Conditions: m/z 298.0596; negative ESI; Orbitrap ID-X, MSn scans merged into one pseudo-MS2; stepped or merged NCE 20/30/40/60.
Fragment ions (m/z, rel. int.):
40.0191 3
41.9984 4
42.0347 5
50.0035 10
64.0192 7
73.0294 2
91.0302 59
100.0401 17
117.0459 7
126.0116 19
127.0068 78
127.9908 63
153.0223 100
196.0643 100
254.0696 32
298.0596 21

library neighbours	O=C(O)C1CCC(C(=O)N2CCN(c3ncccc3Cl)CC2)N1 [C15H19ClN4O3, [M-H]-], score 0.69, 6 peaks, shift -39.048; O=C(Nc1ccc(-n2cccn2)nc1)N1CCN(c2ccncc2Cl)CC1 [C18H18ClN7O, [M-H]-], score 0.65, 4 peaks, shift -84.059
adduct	[M-H]-
neutral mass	299.0673
candidate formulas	C12H14ClN3O4 (-1.4 ppm), C8H12F3N5O2S (+1.7 ppm), C7H14ClF4N3O3 (+3.0 ppm), C11H6FN9O (-3.5 ppm), C6H14F4N3O4P (+3.6 ppm); 21 CHNOPSFCl formulas within 5 ppm
formula	C12H14ClN3O4
precursor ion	C12H13ClN3O4-
smiles	c1c(C(=O)O)cnc(N2CCN(C(=O)CO)CC2)c1Cl
